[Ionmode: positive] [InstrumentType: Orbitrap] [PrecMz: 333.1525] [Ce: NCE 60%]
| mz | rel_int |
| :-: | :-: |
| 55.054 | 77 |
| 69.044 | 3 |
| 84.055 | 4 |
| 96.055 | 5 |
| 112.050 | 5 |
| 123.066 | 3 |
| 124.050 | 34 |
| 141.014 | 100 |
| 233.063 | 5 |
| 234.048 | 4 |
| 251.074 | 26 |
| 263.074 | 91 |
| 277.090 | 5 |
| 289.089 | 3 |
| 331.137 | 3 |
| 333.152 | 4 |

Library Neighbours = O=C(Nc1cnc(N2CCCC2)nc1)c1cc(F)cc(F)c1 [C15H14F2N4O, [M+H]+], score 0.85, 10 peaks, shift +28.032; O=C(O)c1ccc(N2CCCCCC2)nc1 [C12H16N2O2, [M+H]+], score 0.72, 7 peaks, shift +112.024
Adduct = [M+H]+
Neutral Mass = 332.1449
Formula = C17H18F2N4O
Fragments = 263.074 C12H9F2N4O+; 141.014 C7H3F2O+; 55.054 C4H7+
Groups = amide; benzene ring; pyrimidine; aryl fluoride
Smiles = O=C(Nc1cnc(N2CCCCCC2)nc1)c1cc(F)ccc1F
Name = N-[2-(AZEPAN-1-YL)PYRIMIDIN-5-YL]-2,5-DIFLUOROBENZAMIDE
